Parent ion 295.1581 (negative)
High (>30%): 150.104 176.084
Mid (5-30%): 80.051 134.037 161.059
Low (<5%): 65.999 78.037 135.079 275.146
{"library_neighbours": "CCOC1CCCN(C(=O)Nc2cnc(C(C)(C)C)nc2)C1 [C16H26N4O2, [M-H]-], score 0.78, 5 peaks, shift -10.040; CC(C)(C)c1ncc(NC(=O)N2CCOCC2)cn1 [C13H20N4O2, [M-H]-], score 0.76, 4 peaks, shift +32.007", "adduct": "[M-H]-", "neutral_mass": "296.1649", "candidate_formulas": "C15H25N2O2P (0.0 ppm), C13H28O5S (-1.2 ppm), C14H21FN4O2 (+1.8 ppm), C14H30ClO2P (-6.1 ppm), C9H24N6O3S (+7.8 ppm); 17 CHNOPSFCl formulas within 10 ppm", "formula": "C14H21FN4O2", "groups": "alcohol; urea; pyrrolidine", "smiles": "CC(C)(C)c1ccc(NC(=O)N2CCC(F)(CO)C2)nn1", "instrument": "Bruker timsTOF Pro 2", "collision_energy": "40 eV", "ccs": "176.1"}
